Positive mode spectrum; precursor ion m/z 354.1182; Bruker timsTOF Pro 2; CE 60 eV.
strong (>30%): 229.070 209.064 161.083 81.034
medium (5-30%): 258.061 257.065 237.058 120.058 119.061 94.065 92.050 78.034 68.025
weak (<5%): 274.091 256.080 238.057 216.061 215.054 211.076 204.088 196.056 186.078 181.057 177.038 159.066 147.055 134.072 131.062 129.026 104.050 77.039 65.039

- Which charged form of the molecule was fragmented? [M+H]+
- What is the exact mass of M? 353.1100
- Which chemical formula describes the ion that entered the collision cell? C15H15F3N5O2+
- Determine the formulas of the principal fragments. 229.070 C9H8F3N4+, 161.083 C8H9N4+, 81.034 C5H5O+
- State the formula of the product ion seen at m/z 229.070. C9H8F3N4+
- The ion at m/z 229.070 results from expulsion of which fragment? C6H7NO2
- Which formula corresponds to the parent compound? C15H14F3N5O2
- DBE: 10
- Substructure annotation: amide; furan; pyrimidine; trifluoromethyl
- Assigned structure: Cc1nc2nc(C(F)(F)F)nn2c(C)c1CC(=O)NCc1ccco1
